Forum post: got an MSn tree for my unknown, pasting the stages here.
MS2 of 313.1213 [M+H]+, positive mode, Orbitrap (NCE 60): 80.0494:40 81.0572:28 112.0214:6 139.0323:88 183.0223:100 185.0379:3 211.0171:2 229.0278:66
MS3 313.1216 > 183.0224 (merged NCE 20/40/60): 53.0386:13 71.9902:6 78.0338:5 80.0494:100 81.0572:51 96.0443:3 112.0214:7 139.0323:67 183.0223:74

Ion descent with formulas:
C14H21N2O4S+ -(C7H14O2)-> C7H7N2O2S+
Which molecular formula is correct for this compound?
C14H20N2O4S
Structure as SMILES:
C1Cc2nc(C(=O)OCC)sc2CN1C(=O)OC(C)(C)C
